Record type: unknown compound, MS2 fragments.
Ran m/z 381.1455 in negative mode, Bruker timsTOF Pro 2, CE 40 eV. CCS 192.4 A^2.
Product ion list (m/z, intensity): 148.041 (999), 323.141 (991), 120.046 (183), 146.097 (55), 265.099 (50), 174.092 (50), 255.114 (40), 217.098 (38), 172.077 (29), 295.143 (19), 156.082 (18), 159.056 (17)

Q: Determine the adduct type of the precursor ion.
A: [M-H]-
Q: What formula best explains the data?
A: C21H22N2O5
Q: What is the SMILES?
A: Cc1ccc(N2CCCC2=O)c(C(=O)NCc2cccc(OCC(=O)O)c2)c1
